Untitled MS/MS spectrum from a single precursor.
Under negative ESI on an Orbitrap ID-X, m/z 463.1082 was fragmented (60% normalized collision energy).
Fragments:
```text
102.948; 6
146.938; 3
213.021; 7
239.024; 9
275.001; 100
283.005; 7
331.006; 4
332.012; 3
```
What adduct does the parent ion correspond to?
[M-H]-
Mass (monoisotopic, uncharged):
464.1151
Formula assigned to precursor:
C18H17ClF5N6O-
Which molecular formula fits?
C18H18ClF5N6O
Ring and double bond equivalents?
10
What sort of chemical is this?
Diazines / Pyrimidines and pyrimidine derivatives
Groups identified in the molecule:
secondary amine; benzene ring; pyrimidine; trifluoromethyl; aryl fluoride; aryl chloride
SMILES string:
CNCCCOc1cc(F)c(-c2c(Cl)nc3ncnn3c2NC(C)C(F)(F)F)c(F)c1
Common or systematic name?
Cevipabulin
